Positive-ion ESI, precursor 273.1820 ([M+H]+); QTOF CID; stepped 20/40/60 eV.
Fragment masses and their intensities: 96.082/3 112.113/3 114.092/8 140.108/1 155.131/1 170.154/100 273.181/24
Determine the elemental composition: C13H24N2O4. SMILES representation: CC1CN(C(C(=O)NCC(=O)O)C(C)C)CC(C)O1. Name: 2-[2-(2,6-dimethylmorpholin-4-yl)-3-methylbutanamido]acetic acid.
